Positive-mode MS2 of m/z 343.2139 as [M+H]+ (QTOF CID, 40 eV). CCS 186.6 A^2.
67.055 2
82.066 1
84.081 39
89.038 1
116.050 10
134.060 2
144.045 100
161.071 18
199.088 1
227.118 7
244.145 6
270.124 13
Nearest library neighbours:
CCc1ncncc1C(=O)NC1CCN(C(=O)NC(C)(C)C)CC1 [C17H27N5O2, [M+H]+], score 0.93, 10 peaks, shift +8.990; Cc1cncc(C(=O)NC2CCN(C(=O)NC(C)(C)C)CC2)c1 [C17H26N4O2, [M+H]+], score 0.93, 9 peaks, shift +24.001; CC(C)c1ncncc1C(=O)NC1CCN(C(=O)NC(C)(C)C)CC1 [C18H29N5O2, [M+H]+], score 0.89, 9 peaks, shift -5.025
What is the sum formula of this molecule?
C19H26N4O2
Can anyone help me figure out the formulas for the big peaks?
270.124 C15H16N3O2+, 244.145 C14H18N3O+, 227.118 C14H15N2O+, 161.071 C9H9N2O+, 144.045 C9H6NO+, 116.050 C8H6N+, 84.081 C5H10N+
Which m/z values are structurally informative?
84.081 = tetrahydropyridinium (piperidine type)
Determine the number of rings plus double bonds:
9
Putative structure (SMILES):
CC(C)(C)NC(=O)N1CCC(NC(=O)c2cccc(CC#N)c2)CC1
